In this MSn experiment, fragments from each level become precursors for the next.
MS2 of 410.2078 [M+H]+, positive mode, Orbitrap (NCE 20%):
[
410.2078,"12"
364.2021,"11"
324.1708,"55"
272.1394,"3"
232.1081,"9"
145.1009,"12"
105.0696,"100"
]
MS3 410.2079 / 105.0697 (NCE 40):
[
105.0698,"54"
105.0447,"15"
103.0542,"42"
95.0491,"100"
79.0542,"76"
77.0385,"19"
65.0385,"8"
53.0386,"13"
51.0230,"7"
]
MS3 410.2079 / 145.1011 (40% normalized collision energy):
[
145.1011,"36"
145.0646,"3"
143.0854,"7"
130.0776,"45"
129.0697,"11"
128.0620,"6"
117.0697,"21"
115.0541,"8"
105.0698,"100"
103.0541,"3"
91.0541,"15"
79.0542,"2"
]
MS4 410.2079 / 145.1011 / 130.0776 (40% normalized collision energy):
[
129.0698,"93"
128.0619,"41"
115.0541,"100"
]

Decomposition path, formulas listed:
C23H28N3O4+, minus C15H19N3O4 gives C8H9+
C23H28N3O4+, minus C12H15N3O4 gives C11H13+, minus CH3 gives C10H10+
Formula: C23H27N3O4
Class: Benzenoids > Benzene and substituted derivatives > Phenoxyacetic acid derivatives
Smiles: Cc1ccc(Cn2nc(CCCc3ccc(OC(C)(C)C(=O)O)cc3)[nH]c2=O)cc1
